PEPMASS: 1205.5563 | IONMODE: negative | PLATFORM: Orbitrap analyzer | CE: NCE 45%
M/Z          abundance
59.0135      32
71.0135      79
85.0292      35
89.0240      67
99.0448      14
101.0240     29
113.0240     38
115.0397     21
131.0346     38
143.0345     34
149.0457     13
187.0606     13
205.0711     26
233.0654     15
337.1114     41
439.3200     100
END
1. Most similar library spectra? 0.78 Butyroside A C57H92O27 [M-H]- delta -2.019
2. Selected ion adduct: [M-H]-
3. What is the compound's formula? C57H90O27
4. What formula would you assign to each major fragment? 337.1114 C13H21O10-, 89.0240 C3H5O3-, 71.0135 C3H3O2-
5. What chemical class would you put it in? Terpene glycosides
6. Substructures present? carboxylic acid; ester; alcohol; glycoside
7. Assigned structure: CC1OC(OC2C(OC(=O)C34CCC(C)(C)CC3C3=CCC5C6(C)CC(O)C(OC7OC(CO)C(O)C(O)C7OC7OCC(O)C(O)C7O)C(C)(C(=O)O)C6CCC5(C)C3(C)CC4)OCC(O)C2O)C(O)C(O)C1OC1OCC(O)C(O)C1O
